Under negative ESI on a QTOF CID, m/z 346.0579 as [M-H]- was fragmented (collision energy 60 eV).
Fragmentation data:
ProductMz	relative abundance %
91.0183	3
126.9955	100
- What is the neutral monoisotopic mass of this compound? 347.0648
- What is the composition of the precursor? C14H12ClF3N3O2-
- Note: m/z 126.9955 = C6H4ClO-
- What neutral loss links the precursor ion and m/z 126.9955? C8H8F3N3O
- Formula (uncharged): C14H13ClF3N3O2
- Canonical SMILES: FC(F)(F)Cn1cc(NC(=O)CCOc2ccccc2Cl)cn1
